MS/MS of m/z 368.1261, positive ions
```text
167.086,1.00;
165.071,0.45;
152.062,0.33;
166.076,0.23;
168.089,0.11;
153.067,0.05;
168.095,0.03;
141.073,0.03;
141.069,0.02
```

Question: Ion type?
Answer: [M+Na]+
Question: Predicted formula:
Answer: C22H19NO3
Question: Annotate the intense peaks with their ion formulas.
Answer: 168.095 C13H12+; 167.086 C13H11+; 165.071 C13H9+; 152.062 C12H8+
Question: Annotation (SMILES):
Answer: O=C(OCc1ccc(-c2ccccc2)cc1)c1cc2c([nH]c1=O)CCC2
Question: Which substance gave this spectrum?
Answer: {[1,1'-biphenyl]-4-yl}methyl 2-oxo-1H,2H,5H,6H,7H-cyclopenta[b]pyridine-3-carboxylate
Question: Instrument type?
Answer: Bruker timsTOF Pro 2
Question: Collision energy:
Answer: 60 eV
Question: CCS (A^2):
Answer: 199.0
